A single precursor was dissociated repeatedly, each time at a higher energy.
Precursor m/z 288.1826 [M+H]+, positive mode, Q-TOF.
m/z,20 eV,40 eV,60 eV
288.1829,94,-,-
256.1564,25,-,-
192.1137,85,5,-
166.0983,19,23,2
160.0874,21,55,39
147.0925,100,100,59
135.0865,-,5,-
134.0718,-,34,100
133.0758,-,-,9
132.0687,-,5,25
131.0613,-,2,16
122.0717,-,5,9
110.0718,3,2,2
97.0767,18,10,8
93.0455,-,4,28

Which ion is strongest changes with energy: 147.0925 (C9H11N2+) at the low end, 134.0718 (C7H8N3+) at the high end.
Q: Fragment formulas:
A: 256.1564 C14H18N5+, 192.1137 C10H14N3O+, 166.0983 C8H12N3O+, 160.0874 C9H10N3+, 147.0925 C9H11N2+, 134.0718 C7H8N3+, 132.0687 C8H8N2+, 131.0613 C8H7N2+
Q: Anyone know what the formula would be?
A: C15H21N5O
Q: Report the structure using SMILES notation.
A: COC1CC(c2nc(C)c(C)[nH]2)N(c2nccc(C)n2)C1
Q: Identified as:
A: 2-[(2S,4R)-2-(4,5-dimethyl-1H-imidazol-2-yl)-4-methoxypyrrolidin-1-yl]-4-methylpyrimidine
